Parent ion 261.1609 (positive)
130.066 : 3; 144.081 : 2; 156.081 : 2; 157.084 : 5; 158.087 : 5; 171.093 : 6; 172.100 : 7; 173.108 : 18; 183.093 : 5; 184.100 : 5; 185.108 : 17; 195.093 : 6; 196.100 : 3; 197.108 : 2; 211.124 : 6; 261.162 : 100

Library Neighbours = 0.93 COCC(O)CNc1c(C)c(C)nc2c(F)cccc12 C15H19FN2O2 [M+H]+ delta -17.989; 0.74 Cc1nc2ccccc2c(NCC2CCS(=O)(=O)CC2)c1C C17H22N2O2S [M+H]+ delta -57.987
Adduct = [M+H]+
Neutral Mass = 260.1525
Candidate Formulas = C15H20N2O2 (+4.4 ppm), C12H24N2O2S (-8.6 ppm), C10H18F2N6 (-9.5 ppm); 9 CHNOPSFCl formulas within 10 ppm
Formula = C15H20N2O2
Smiles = COCC(O)CNc1c(C)c(C)nc2ccccc12
Instrument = Bruker timsTOF Pro 2
Collision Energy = stepped 20/40/60 eV
Ccs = 160.2
